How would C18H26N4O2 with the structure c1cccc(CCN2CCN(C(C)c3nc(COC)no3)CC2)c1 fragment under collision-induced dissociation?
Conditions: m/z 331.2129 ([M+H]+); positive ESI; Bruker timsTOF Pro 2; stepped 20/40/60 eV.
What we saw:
**>30%** 217.171
**5-30%** 84.081 / 97.077 / 105.070 / 160.112 / 331.213
**<5%** 79.055 / 111.092 / 112.100
